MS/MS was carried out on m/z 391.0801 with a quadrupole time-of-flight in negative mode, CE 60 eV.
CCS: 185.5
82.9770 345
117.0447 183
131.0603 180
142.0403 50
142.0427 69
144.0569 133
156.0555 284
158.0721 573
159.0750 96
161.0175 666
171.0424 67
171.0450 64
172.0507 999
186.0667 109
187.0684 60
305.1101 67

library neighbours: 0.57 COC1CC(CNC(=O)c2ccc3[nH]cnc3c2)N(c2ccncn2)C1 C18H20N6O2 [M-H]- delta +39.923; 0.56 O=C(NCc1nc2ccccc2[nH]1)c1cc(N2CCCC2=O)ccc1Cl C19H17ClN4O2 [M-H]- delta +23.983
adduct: [M+Cl]-
formula: C15H18F2N4O2S
smiles: CC(C)NC(=O)CNC(=O)Cn1c(SC(F)F)nc2ccccc21
